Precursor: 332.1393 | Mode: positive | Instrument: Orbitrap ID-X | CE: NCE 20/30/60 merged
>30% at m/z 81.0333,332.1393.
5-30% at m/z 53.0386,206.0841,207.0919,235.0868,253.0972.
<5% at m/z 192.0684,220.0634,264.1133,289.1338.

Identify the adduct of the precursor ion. [M+H]+
Formula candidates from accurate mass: C20H17N3O2 (-0.2 ppm), C12H27ClFN3S2 (+0.4 ppm), C12H19ClFN7O (-1.0 ppm), C10H15F2N9O2 (+1.0 ppm), C15H17F4N3O (+3.8 ppm); 27 CHNOPSFCl formulas within 5 ppm
Which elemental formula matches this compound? C20H17N3O2
Formula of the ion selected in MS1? C20H18N3O2+
Which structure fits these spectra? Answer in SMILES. Cc1ccc(-c2c(C(=O)NCc3ccco3)nc3ccccn23)cc1
Name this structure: N-[(FURAN-2-YL)METHYL]-3-(4-METHYLPHENYL)IMIDAZO[1,2-A]PYRIDINE-2-CARBOXAMIDE
